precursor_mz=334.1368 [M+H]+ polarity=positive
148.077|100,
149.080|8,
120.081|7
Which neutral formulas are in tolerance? C17H17F2N3O2 (+1.9 ppm), C11H19N5O7 (+3.2 ppm), C13H23ClF3NO3 (-7.0 ppm), C10H23NO11 (+7.2 ppm), C12H15F4N7 (-9.0 ppm); 54 CHNOPSFCl formulas within 10 ppm
Give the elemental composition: C17H17F2N3O2
Predicted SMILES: CC(=O)Nc1cc(F)c(F)cc1NC(=O)c1cccc(N(C)C)c1
MS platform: Bruker timsTOF Pro 2
CE: 20 eV
Collision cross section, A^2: 170.7
